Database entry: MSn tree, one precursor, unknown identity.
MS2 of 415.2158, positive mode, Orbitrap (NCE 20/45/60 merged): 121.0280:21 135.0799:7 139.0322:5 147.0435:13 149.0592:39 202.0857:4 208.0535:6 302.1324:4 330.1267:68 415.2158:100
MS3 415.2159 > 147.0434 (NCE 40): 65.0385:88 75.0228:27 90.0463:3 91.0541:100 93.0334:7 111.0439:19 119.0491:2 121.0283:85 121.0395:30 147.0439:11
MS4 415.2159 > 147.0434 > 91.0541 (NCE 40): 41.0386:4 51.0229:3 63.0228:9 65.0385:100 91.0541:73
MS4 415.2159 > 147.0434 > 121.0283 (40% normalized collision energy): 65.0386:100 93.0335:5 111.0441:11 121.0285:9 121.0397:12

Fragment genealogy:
C22H31N4O2S+ -(C13H24N4S)-> C9H7O2+ -(C2O2)-> C7H7+
C22H31N4O2S+ -(C13H24N4S)-> C9H7O2+ -(C2H2)-> C7H5O2+
ADDUCT	[M+H]+
FORMULA	C22H30N4O2S
SMILES	CCOc1ccc(C(=O)N2CCN(c3nc(CN4CCCCC4)cs3)CC2)cc1
NAME	1-(4-ETHOXYBENZOYL)-4-{4-[(PIPERIDIN-1-YL)METHYL]-1,3-THIAZOL-2-YL}PIPERAZINE
